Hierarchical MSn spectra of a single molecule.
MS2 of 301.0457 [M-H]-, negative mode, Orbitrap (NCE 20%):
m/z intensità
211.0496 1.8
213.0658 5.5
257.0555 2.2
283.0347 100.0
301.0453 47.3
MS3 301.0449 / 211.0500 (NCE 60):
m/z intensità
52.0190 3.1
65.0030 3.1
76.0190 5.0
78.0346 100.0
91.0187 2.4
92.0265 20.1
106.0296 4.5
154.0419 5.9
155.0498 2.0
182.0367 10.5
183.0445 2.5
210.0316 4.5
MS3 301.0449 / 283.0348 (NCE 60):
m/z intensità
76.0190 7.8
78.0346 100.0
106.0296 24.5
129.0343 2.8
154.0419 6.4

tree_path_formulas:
C14H9N2O6-, minus C2H2O4 gives C12H7N2O2-
C14H9N2O6-, minus H2O gives C14H7N2O5-
FORMULA: C14H10N2O6
CLASS: Organoheterocyclic compounds / Azobenzenes
NAME: Olsalazine
SMILES: O=C(O)c1cc(N=Nc2ccc(O)c(C(=O)O)c2)ccc1O
